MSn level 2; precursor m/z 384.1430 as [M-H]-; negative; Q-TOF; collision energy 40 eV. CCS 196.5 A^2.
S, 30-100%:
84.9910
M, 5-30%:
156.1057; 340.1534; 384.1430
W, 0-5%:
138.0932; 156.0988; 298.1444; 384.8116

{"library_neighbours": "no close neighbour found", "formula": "C19H22F3NO4", "smiles": "O=C(O)CCC1CCCN(C(=O)C2CC2c2ccccc2OC(F)(F)F)C1", "name": "3-(1-{2-[2-(trifluoromethoxy)phenyl]cyclopropanecarbonyl}piperidin-3-yl)propanoic acid"}
